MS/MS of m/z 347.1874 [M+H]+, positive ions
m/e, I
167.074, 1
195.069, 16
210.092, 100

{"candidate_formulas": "C21H22N4O (+2.2 ppm), C13H26F4N4S (-3.8 ppm), C10H28ClFN8S (-8.4 ppm); 45 CHNOPSFCl formulas within 10 ppm", "formula": "C21H22N4O", "fragments": "210.092 C14H12NO+", "groups": "amide; aniline nitrogen; benzene ring; pyrazole", "smiles": "CN(c1ccccc1)c1ccccc1C(=O)NC1CCc2[nH]ncc2C1", "instrument": "Bruker timsTOF Pro 2", "collision_energy": "40 eV", "ccs": "188.3"}
